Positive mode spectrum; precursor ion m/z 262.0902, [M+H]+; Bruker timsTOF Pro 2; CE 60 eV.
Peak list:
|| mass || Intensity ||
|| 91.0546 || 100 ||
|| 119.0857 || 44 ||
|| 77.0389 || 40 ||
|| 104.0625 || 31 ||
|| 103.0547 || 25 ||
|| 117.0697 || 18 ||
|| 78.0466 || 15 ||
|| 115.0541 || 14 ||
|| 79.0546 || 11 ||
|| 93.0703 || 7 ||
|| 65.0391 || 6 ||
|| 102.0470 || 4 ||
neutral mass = 261.0823
precursor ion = C14H16NO2S+
fragments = 119.0857 C9H11+, 104.0625 C8H8+, 103.0547 C8H7+, 91.0546 C7H7+, 77.0389 C6H5+
diagnostic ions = 91.0546 = benzyl/tropylium; 77.0389 = phenyl
formula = C14H15NO2S
rdbe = 8
groups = sulfone; benzene ring; pyridine
smiles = Cc1cc(C)cc(CS(=O)(=O)c2ccccn2)c1
name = 2-[(3,5-dimethylphenyl)methanesulfonyl]pyridine
